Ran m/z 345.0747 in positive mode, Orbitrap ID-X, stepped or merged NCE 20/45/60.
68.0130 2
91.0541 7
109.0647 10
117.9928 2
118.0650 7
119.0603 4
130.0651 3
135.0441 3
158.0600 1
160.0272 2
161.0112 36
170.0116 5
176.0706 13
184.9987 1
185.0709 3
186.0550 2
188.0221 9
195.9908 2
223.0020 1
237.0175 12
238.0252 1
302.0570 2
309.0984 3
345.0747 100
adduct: [M+H]+
formula: C16H13ClN4O3
fragments: 237.0175 C9H6ClN4O2+; 161.0112 C5H6ClN2O2+; 109.0647 C7H9O+; 91.0541 C7H7+
groups: methoxy, benzene ring, pyrimidine, aryl chloride
smiles: COc1cnn(-c2cc(Oc3ccc(C)cc3)ncn2)c(=O)c1Cl
